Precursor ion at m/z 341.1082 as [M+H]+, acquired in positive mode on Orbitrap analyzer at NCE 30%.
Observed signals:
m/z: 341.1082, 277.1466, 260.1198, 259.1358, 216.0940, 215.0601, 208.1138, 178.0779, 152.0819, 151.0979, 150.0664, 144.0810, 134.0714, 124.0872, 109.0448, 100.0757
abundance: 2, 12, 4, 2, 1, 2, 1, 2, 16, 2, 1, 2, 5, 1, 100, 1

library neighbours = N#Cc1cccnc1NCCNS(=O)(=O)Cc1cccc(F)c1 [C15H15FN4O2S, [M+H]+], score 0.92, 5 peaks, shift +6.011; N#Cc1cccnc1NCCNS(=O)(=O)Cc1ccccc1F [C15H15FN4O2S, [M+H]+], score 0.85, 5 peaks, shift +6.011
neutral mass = 340.1005
formula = C14H17FN4O3S
precursor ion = C14H18FN4O3S+
fragments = 152.0819 C7H10N3O+; 134.0714 C7H8N3+; 109.0448 C7H6F+
smiles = C(c1ccccc1F)S(=O)(=O)NCC1CCC(c2ncn[nH]2)O1
